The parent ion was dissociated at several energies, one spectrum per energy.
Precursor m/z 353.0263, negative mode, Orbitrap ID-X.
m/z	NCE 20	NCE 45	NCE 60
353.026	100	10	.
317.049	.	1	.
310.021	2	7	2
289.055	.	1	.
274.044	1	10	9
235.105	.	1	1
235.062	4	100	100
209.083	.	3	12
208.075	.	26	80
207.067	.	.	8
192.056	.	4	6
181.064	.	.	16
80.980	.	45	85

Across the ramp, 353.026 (C17H10ClN4OS-) is the base peak at the low end and 235.062 (C13H7N4O-) at the high end.
adduct	[M-H]-
fragments	235.062 C13H7N4O-; 209.083 C12H9N4-; 208.075 C12H8N4-; 80.980 C4HS-
formula	C17H11ClN4OS
smiles	O=C(Nc1ccc(-c2nc3ccncc3[nH]2)cc1)c1csc(Cl)c1
